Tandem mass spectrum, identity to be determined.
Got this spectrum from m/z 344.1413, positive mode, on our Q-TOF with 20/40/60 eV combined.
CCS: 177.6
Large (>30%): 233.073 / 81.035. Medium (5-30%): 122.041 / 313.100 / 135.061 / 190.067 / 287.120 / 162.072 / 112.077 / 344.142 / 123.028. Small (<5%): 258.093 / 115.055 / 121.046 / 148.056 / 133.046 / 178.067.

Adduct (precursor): [M+H]+. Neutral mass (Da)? 343.1332. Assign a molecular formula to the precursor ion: C18H19FN3O3+. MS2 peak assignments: 313.100 C17H14FN2O3+, 233.073 C12H10FN2O2+, 190.067 C11H9FNO+, 162.072 C10H9FN+, 112.077 C6H10NO+. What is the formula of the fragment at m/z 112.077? C6H10NO+. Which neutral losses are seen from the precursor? CH5N (methylamine) to 313.100. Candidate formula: C18H18FN3O3. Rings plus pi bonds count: 11. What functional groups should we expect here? urea; benzene ring; furan; aryl fluoride. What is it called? 1-{2-[2-(4-fluorophenyl)-1,3-oxazol-4-yl]ethyl}-3-[(furan-2-yl)methyl]-3-methylurea. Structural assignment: CN(Cc1ccco1)C(=O)NCCc1coc(-c2ccc(F)cc2)n1.
